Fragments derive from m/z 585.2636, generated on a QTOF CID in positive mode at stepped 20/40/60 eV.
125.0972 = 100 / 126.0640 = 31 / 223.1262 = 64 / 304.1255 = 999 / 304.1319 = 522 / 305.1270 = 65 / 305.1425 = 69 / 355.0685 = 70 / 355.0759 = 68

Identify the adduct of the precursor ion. [2M+Na]+. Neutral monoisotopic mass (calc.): 281.1376. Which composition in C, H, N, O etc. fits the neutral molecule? C13H19N3O4. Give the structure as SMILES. CCc1cc(C(=O)N2CCOCC2CC(=O)O)n(C)n1.
